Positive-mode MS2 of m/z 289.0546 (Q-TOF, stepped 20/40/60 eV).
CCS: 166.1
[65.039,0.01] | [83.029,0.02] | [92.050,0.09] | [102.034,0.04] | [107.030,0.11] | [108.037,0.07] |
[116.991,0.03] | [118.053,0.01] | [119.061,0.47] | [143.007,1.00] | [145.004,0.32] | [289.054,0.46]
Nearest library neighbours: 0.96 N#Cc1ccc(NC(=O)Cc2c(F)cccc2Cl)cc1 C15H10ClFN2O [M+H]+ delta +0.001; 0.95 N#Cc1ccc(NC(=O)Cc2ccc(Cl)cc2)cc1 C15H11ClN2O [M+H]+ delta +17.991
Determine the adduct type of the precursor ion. [M+H]+
Monoisotopic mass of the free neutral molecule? 288.0466
Formula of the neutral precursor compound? C15H10ClFN2O
Precursor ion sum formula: C15H11ClFN2O+
Fragment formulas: 143.007 C7H5ClF+, 119.061 C7H7N2+, 108.037 C7H5F+, 107.030 C7H4F+, 102.034 C7H4N+, 92.050 C6H6N+
Detected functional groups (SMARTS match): amide; nitrile; benzene ring; aryl fluoride; aryl chloride
Translate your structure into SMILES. N#Cc1cccc(NC(=O)Cc2c(F)cccc2Cl)c1
